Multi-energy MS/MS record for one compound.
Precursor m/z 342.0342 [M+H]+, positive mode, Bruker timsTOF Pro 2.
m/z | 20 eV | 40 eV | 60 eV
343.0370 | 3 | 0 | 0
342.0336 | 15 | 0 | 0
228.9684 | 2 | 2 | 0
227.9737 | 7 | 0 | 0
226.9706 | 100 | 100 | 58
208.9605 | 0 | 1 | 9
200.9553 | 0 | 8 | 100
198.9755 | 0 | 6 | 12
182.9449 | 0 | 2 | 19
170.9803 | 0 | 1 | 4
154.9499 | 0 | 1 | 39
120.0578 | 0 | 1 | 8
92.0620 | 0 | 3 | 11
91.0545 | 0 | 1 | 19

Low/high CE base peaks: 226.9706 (C9H8BrO2+) / 200.9553 (C7H6BrO2+).
1. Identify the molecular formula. C14H16BrNO4
2. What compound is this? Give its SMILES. O=C(O)C1CCN(Cc2cc3c(cc2Br)OCCO3)C1
